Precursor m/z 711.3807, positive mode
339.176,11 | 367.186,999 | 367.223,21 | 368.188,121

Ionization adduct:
[2M+Na]+
Best-fit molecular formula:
C17H24N6O2
Instrument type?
Bruker timsTOF Pro 2
Which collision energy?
60 eV
CCS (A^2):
281.1
